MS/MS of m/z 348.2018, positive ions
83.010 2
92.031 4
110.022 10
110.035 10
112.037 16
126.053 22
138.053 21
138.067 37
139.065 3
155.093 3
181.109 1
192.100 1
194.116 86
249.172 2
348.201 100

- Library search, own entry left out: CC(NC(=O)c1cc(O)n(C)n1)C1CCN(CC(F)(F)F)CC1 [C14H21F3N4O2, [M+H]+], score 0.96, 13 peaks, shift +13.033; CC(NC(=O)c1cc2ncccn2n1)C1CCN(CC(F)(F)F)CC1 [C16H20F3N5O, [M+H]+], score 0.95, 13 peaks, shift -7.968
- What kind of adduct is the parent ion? [M+H]+
- Computed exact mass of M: 347.1933
- What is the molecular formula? C15H24F3N5O
- Compound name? 2-ethyl-5-methyl-N-{1-[1-(2,2,2-trifluoroethyl)piperidin-4-yl]ethyl}-2H-1,2,3-triazole-4-carboxamide
- Inferred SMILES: CCn1nc(C)c(C(=O)NC(C)C2CCN(CC(F)(F)F)CC2)n1
- Instrument: Bruker timsTOF Pro 2
- Which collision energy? 20/40/60 eV combined
- CCS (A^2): 178.9
